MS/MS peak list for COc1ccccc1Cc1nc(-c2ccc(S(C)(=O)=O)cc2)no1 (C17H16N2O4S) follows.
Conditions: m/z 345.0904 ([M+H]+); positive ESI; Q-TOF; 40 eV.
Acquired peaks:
MZ 197.0393 INT 21
MZ 121.0654 INT 860 C8H9O+
MZ 93.0705 INT 148 C7H9+
MZ 91.0549 INT 1000 C7H7+
